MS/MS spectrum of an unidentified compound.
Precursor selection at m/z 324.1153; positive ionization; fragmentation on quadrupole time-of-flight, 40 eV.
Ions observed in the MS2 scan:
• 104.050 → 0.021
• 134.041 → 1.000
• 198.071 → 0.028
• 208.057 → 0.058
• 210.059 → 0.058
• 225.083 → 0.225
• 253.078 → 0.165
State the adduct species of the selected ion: [M+H-NH3]+
Chemical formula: C18H17FN4O2
Structural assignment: CN(CC(N)=O)C(=O)c1cccc(NCc2ccc(F)c(C#N)c2)c1
